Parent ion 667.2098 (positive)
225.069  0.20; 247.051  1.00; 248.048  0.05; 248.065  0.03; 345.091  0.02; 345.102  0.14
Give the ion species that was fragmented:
[2M+Na]+
What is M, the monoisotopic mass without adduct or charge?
322.1100
Composition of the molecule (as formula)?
C14H18N4O3S
Formula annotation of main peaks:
247.051 C10H12N2NaO2S+
Connectivity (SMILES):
S(N)(=O)(=O)c1ccc2c(c1)N(Cc1nc(CC)no1)CCC2
MS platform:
Bruker timsTOF Pro 2
Which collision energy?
60 eV
Collision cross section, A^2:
240.7
